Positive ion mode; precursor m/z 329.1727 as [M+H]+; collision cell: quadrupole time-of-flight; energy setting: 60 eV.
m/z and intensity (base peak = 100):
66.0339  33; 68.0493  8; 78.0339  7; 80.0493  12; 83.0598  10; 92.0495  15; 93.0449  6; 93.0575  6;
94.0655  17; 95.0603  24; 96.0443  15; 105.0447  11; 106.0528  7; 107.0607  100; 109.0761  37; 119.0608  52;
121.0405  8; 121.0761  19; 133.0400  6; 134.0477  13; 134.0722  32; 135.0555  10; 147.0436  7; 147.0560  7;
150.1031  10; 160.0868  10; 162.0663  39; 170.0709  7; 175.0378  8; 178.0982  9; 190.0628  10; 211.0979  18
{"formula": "C16H20N6O2", "smiles": "Cc1cc(C(=O)NC2CC(=O)N(C)C2c2ccnn2C)nc(C)n1"}
